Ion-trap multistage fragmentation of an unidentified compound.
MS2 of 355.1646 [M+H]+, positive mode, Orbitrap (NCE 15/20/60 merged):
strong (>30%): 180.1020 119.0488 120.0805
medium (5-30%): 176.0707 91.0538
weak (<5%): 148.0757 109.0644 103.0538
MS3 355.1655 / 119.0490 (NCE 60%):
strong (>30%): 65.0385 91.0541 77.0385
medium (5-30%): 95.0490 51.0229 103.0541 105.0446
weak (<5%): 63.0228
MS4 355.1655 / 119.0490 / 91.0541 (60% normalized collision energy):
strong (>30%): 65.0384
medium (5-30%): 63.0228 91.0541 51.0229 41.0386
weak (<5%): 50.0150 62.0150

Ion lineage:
C20H23N2O4+, minus C12H16N2O3 gives C8H7O+, minus CO gives C7H7+
Q: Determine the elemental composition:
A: C20H22N2O4
Q: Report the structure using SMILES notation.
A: COC(=O)C(Cc1ccccc1)NC(=O)CNC(=O)c1ccc(C)cc1
